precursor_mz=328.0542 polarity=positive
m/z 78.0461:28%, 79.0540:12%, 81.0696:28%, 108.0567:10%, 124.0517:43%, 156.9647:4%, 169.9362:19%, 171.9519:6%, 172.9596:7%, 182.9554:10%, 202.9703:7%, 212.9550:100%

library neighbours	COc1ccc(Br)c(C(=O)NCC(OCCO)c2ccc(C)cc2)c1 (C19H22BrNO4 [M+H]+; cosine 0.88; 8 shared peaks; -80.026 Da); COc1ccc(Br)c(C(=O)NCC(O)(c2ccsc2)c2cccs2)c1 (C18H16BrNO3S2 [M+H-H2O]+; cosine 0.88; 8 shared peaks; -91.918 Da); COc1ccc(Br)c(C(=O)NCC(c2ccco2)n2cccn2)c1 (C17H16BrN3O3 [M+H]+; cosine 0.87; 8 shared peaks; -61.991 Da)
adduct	[M+H]+
formula	C14H18BrNO3
fragments	212.9550 C8H6BrO2+; 169.9362 C6H3BrO+; 124.0517 C7H8O2+; 81.0696 C6H9+; 78.0461 C6H6+
rdbe	6
smiles	COc1ccc(Br)c(C(=O)NCC2(O)CCCC2)c1
instrument	Orbitrap ID-X
collision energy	NCE 60%
